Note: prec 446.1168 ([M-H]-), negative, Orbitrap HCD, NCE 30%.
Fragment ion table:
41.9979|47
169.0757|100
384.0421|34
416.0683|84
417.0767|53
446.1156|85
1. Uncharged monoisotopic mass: 447.1253
2. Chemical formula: C24H21N3O4S
3. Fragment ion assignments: 417.0767 C22H15N3O4S-, 416.0683 C22H14N3O4S-, 169.0757 C11H9N2-, 41.9979 CNO-
4. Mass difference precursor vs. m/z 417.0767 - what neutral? C2H5
5. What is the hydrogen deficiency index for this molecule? 16
6. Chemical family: Naphthalenes
7. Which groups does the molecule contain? ester, amide, methoxy, benzene ring, thiophene, pyrazole
8. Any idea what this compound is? METHYL 5-{1H,4H,5H-BENZO[G]INDAZOLE-3-AMIDO}-3-ETHOXY-1-BENZOTHIOPHENE-2-CARBOXYLATE
9. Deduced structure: CCOc1c(C(=O)OC)sc2ccc(NC(=O)c3[nH]nc4c3CCc3ccccc3-4)cc12
